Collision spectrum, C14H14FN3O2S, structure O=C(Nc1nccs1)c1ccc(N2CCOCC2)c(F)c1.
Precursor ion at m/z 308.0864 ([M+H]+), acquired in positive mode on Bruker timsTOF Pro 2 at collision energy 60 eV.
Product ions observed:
No.;m/z (Th);I(rel)
1;109.0453;100
2;116.0501;37
3;122.0409;68
4;123.0509;33
5;124.0563;37
6;135.0487;38
7;136.0561;52
8;208.0776;94
